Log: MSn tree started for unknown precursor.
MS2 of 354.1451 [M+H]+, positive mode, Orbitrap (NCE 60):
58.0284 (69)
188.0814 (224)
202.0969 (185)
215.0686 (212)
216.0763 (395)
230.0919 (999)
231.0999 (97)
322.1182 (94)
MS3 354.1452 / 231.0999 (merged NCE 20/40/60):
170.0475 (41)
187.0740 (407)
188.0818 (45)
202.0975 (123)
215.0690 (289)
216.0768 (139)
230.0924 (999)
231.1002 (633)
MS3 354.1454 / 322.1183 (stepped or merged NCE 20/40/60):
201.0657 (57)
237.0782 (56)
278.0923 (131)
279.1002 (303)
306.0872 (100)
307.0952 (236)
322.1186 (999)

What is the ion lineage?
C19H20N3O4+, minus C7H7O2 gives C12H13N3O2+
C19H20N3O4+, minus CH4O gives C18H16N3O3+
1. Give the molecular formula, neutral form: C19H19N3O4
2. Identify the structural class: Diazines / Pyrimidines and pyrimidine derivatives
3. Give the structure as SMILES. COc1cccc(Oc2c(C)nc(N)nc2-c2ccc(OC)cc2O)c1
4. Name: 2-[2-amino-5-(3-methoxyphenoxy)-6-methylpyrimidin-4-yl]-5-methoxyphenol
